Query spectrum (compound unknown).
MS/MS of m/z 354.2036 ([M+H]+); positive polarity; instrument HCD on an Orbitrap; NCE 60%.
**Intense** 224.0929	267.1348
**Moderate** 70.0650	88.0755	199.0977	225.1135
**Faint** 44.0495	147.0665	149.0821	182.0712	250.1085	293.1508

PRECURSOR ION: C18H24N7O+
FORMULA: C18H23N7O
GROUPS: alcohol; tertiary amine; aniline nitrogen; benzene ring; piperazine; pyrazole; pyrimidine
SMILES: Cn1ncc2c(Nc3ccccc3)nc(N3CCN(CCO)CC3)nc21
